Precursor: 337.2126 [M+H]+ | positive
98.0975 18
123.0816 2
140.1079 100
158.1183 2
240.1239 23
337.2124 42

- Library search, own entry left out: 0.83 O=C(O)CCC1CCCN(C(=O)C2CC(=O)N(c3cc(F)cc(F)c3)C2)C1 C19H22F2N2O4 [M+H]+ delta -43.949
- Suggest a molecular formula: C18H28N2O4
- Identify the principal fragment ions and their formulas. 240.1239 C12H18NO4+; 140.1079 C8H14NO+; 98.0975 C6H12N+
- Loss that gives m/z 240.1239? C6H11N
- Inferred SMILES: O=C(O)CCC1CCCCN1C(=O)C1CC(=O)N(C2CCCC2)C1
- Which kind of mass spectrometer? Bruker timsTOF Pro 2
- Energy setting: 20/40/60 eV combined
- Collision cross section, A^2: 177.0
